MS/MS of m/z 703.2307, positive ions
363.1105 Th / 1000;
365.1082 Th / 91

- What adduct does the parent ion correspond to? [2M+Na]+
- Composition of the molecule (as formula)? C14H20N4O4S
- RDB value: 7
- MS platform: Bruker timsTOF Pro 2
- CE: stepped 20/40/60 eV
- Collision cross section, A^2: 251.0
